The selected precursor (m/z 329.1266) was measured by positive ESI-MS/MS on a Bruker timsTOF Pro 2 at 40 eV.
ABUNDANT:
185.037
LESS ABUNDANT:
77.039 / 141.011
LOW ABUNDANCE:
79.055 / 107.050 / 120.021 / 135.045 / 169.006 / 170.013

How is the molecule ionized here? [M+H]+
Which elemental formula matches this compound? C15H21ClN2O4
Name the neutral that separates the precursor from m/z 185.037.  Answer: C6H12N2O2
Which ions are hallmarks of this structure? 107.050 = hydroxybenzyl; 77.039 = phenyl
Groups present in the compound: amide; methoxy; tertiary amine; benzene ring; morpholine; aryl chloride
Candidate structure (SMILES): COc1cc(CN2CCOC(C)C2C(N)=O)cc(Cl)c1OC
